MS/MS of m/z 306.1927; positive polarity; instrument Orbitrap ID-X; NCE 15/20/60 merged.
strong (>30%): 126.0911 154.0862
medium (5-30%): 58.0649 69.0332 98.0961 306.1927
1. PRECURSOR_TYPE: [M+H]+
2. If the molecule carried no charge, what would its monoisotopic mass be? 305.1852
3. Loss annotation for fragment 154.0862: C7H12N4
4. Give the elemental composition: C15H23N5O2
5. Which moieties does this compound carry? amide, lactam
6. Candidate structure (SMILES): CCC(C(=O)N1CC(n2nc(C)nc2C)C1)N1CCCC1=O
